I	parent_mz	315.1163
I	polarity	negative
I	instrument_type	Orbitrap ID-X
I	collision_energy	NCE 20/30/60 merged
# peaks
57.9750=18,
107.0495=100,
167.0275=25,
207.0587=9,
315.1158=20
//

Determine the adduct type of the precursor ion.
[M-H]-
Best-fit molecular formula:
C17H20N2O2S
Annotated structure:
Cc1ccc(OCCCSc2nc(=O)c3c([nH]2)CCC3)cc1
